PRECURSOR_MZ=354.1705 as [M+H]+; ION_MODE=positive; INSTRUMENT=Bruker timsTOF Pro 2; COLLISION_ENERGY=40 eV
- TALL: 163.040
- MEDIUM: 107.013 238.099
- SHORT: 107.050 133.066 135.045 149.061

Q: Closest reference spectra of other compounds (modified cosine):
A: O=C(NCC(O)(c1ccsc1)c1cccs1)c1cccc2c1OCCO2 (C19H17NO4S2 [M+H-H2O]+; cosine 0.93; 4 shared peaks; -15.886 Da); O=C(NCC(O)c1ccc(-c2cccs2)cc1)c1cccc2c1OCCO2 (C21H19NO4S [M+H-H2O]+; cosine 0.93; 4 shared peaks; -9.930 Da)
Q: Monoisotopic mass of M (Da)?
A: 353.1627
Q: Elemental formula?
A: C21H23NO4
Q: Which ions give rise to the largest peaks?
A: 163.040 C9H7O3+, 107.013 C6H3O2+
Q: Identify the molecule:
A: 4-(2,3-dihydro-1,4-benzodioxine-5-carbonyl)-2-(4-ethylphenyl)morpholine
Q: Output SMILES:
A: O=C(c1cccc2c1OCCO2)N1CCOC(c2ccc(CC)cc2)C1
